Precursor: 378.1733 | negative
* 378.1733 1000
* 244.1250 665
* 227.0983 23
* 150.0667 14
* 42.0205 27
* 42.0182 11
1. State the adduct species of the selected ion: [M-H]-
2. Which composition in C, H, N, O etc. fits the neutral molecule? C21H22FN5O
3. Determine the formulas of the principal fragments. 244.1250 C14H15FN3-
4. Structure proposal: C1CCN(C(=O)CCc2cncnc2)C(c2ncc(-c3cccc(F)c3)[nH]2)C1
5. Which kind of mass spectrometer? Orbitrap ID-X
6. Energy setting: NCE 20%
